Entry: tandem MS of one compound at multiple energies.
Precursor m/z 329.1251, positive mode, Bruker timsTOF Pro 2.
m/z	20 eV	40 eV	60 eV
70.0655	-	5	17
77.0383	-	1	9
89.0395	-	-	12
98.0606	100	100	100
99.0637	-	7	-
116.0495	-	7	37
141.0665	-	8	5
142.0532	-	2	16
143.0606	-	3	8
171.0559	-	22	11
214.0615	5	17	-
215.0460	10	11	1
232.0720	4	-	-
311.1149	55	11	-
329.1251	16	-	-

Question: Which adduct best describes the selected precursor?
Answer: [M+H]+
Question: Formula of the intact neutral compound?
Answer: C16H16N4O4
Question: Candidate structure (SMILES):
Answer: N1(C)CC(NC(=O)c2cc(C(=O)O)nn2-c2ccccc2)CC1=O
